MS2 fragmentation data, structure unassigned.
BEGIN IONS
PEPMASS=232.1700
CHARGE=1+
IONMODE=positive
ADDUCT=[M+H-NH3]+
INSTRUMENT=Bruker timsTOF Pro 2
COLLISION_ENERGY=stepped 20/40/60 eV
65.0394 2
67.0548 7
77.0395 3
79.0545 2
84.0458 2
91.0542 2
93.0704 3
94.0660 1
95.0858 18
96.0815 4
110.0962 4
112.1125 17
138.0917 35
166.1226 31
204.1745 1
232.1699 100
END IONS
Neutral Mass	248.1889
Precursor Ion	C15H22NO+
Fragments	166.1226 C10H16NO+; 138.0917 C8H12NO+; 112.1125 C7H14N+; 95.0858 C7H11+; 67.0548 C5H7+
Formula	C15H24N2O
Rdbe	5
Groups	amide, primary amine, piperidine
Smiles	C=CC1CCN(C(=O)C2C3CCC(C3)C2N)CC1
